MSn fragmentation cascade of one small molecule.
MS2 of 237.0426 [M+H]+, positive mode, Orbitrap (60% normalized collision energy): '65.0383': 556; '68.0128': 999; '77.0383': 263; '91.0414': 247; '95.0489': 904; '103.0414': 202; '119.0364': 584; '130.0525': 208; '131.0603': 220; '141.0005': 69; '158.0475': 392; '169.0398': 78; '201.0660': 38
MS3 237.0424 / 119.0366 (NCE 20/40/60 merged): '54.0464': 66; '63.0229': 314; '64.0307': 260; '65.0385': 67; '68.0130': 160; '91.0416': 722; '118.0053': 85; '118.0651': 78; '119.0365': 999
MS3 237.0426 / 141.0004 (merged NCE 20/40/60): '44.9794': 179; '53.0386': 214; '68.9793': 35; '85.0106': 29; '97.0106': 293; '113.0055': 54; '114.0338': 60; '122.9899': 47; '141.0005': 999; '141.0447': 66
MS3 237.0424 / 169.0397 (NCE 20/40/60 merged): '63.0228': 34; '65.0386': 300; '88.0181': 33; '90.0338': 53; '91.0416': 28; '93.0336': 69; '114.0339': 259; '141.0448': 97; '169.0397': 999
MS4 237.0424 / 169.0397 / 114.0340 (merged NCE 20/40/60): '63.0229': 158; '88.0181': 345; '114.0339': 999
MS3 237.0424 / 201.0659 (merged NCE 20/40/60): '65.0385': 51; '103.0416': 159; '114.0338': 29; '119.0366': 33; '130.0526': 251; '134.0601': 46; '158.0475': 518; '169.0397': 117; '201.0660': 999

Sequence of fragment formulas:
C11H10ClN2O2+, minus CH5ClO gives C10H5N2O+, minus C2HNO gives C8H4N+
C11H10ClN2O2+, minus ClH gives C11H9N2O2+
1. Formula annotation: C11H9ClN2O2
2. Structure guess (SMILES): COc1cc(Cl)nn(-c2ccccc2)c1=O
